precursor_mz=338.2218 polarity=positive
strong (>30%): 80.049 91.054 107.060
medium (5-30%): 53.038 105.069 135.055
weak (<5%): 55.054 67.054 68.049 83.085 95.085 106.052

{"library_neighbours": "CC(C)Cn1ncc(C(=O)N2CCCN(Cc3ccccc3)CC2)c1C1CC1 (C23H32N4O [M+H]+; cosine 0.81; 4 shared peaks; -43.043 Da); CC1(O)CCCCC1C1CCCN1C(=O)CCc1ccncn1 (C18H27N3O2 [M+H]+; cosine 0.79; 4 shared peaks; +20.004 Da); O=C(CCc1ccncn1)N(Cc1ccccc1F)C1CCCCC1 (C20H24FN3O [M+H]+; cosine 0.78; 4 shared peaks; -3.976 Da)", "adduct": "[M+H]+", "candidate_formulas": "C13H31N5O3S (-0.7 ppm), C16H27F4N3 (+1.2 ppm), C21H27N3O (-2.6 ppm); 8 CHNOPSFCl formulas within 5 ppm", "formula": "C21H27N3O", "precursor_ion": "C21H28N3O+", "diagnostic_ions": "91.054 = benzyl/tropylium", "rdbe": "10", "groups": "amide; benzene ring; imidazole", "smiles": "O=C(NCC1(Cc2ccccc2)CCCCC1)C1CC1c1c[nH]cn1", "instrument": "Orbitrap ID-X", "collision_energy": "60% (normalized)"}
